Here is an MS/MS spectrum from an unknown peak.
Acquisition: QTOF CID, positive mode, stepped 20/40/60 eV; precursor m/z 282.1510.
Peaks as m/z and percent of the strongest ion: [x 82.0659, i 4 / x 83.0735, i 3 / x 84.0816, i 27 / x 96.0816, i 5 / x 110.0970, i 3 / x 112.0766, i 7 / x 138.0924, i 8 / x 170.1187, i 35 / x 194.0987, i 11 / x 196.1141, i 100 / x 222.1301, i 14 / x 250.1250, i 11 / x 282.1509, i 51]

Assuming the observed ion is [M+H]+, M is 282.1510 - 1.0073 = 281.1437 Da.
Mass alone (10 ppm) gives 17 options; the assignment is C15H20FNO3, error +3.6 ppm, RDBE 6.
With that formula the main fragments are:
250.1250 C14H17FNO2+, loss of methanol (CH4O)
222.1301 C13H17FNO+, loss of C2H4O2
196.1141 C11H15FNO+, loss of C4H6O2
194.0987 C11H13FNO+, loss of C4H8O2
170.1187 C9H16NO2+, loss of C6H5FO
112.0766 C6H10NO+, loss of C9H11FO2
96.0816 C6H10N+, loss of C9H11FO3
84.0816 C5H10N+, loss of C10H11FO3
82.0659 C5H8N+, loss of C10H13FO3
Structure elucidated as COC(C)C(=O)N1CCCC1COc1ccc(F)cc1; its formula is C15H20FNO3.
